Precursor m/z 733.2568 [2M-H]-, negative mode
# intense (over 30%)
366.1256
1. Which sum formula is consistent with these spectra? C20H18FN3O3
2. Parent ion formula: C40H35F2N6O6-
3. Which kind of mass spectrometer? Bruker timsTOF Pro 2
4. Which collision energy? 40 eV
5. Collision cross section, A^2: 275.4
